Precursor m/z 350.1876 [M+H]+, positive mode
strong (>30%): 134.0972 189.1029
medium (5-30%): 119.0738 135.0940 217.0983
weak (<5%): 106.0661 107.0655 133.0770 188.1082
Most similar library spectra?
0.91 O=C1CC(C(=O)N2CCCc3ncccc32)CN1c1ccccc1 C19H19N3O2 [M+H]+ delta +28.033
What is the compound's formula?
C21H23N3O2
Annotated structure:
CCc1ccc(N2CC(C(=O)N3CCCc4ncccc43)CC2=O)cc1
Instrument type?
Bruker timsTOF Pro 2
Which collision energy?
40 eV
Collision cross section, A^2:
198.6
